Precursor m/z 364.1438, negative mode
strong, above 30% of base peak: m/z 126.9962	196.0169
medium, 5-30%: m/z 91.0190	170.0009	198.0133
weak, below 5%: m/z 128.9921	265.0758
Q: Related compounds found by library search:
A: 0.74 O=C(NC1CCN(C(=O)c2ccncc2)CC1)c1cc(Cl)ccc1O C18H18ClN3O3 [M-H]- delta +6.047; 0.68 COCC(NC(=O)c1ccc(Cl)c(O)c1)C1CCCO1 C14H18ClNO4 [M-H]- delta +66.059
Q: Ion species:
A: [M-H]-
Q: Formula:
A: C18H24ClN3O3
Q: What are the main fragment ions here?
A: 196.0169 C9H7ClNO2-, 170.0009 C7H5ClNO2-, 126.9962 C6H4ClO-, 91.0190 C6H3O-
Q: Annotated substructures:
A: amide, phenol, tertiary amine, benzene ring, piperidine, pyrrolidine, aryl chloride
Q: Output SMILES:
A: O=C(NC1CCN(CC(=O)N2CCCC2)CC1)c1cc(Cl)ccc1O
Q: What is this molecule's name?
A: 5-chloro-2-hydroxy-N-{1-[2-oxo-2-(pyrrolidin-1-yl)ethyl]piperidin-4-yl}benzamide
Q: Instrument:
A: Bruker timsTOF Pro 2
Q: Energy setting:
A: 60 eV
Q: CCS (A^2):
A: 195.1
